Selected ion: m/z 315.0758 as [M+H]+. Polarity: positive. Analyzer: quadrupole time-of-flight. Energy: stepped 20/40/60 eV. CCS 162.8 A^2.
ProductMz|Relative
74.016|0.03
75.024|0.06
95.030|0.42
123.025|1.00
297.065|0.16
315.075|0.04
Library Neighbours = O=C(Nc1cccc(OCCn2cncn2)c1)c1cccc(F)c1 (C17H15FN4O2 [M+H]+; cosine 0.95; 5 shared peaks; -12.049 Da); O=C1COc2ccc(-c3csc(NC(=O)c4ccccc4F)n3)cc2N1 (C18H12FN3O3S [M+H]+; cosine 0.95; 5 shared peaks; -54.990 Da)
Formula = C14H10F4N2O2
Smiles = O=C(Nc1cccn(CC(F)(F)F)c1=O)c1ccc(F)cc1
